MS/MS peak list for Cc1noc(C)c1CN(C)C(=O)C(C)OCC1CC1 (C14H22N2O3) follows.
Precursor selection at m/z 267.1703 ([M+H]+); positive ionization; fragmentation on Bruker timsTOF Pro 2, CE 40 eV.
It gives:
> 30 %: m/z 68.050 [C4H6N+], 82.065 [C5H8N+], 110.060 [C6H8NO+], 124.076 [C7H10NO+], 152.071 [C8H10NO2+]
5–30 %: m/z 80.049 [C5H6N+], 86.060 [C4H8NO+], 104.071 [C4H10NO2+]
